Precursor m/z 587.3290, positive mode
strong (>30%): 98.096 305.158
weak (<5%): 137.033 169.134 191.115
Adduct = [2M+Na]+
Formula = C13H22N4O3
Fragments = 305.158 C13H22N4NaO3+, 191.115 C9H16N2NaO+, 169.134 C9H17N2O+, 137.033 C4H6N2NaO2+, 98.096 C6H12N+
Smiles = CCNC(=O)N1CCCCCC1c1noc(COC)n1
Instrument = Bruker timsTOF Pro 2
Collision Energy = stepped 20/40/60 eV
Ccs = 235.1
